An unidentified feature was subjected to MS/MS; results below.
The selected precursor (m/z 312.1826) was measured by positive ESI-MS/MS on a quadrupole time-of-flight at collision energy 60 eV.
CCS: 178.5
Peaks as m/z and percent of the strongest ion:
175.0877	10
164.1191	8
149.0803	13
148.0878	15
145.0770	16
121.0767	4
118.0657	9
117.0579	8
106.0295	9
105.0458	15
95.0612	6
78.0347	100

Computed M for [M+H]+: 312.1826 - 1.0073 = 311.1753
Of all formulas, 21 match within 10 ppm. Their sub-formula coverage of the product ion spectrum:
C14H22FN5O2 -1.4 ppm, 94%
C17H21N5O +2.3 ppm, 94%
C15H26N3O2P -3.0 ppm, 94%
C16H26ClN3O -3.6 ppm, 82%
C14H25N5OS -8.5 ppm, 94%
Fragment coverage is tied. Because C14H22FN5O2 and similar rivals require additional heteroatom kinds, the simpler C17H21N5O is chosen (+2.3 ppm; RDBE 10).
Reading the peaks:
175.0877 C10H11N2O+, loss of C7H11N3
148.0878 C8H10N3+, loss of C9H12N2O
145.0770 C9H9N2+, loss of C8H13N3O
105.0458 C6H5N2+, loss of C11H17N3O
78.0347 C5H4N+, loss of C12H18N4O
Bond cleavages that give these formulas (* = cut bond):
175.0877 *CCN(CC*)C(=O)c1ccccn1
78.0347 *c1ccccn1
Annotated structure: 2-(propan-2-yl)-4-[4-(pyridine-2-carbonyl)piperazin-1-yl]pyrimidine (C17H21N5O), c1(C(C)C)nccc(N2CCN(C(=O)c3ccccn3)CC2)n1
